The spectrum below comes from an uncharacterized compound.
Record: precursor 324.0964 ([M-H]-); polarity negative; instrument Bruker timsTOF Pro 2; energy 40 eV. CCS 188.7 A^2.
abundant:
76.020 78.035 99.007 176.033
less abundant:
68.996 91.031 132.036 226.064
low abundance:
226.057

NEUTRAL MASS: 325.1038
PRECURSOR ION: C15H13F3N3O2-
FRAGMENTS: 176.033 C7H5F3NO-; 99.007 C2H2F3O-; 78.035 C5H4N-
FORMULA: C15H14F3N3O2
RDBE: 9
GROUPS: amide, pyridine, trifluoromethyl
SMILES: CC(NC(=O)c1ccc(OCC(F)(F)F)nc1)c1ccncc1
